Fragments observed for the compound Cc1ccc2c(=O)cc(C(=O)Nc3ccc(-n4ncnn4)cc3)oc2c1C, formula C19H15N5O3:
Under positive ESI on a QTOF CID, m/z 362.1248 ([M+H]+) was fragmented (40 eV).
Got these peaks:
79.0536	13	C6H7+
105.0702	39
117.0697	13	C9H9+
119.0857	33
133.0650	18	C9H9O+
149.0597	14
175.0753	100	C11H11O2+
191.0705	14
Ion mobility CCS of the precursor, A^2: 194.9
